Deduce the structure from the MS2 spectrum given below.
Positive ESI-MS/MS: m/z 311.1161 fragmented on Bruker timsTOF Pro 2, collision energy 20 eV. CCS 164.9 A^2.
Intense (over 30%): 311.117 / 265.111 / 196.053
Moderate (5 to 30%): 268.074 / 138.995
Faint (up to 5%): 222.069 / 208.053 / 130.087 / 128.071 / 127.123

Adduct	[M+H]+
Neutral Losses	CH2O2 (formic acid (or H2O + CO)) to 265.111
Formula	C15H19ClN2O3
Smiles	CC(C(=O)O)N1CCCN(C(=O)c2ccccc2Cl)CC1
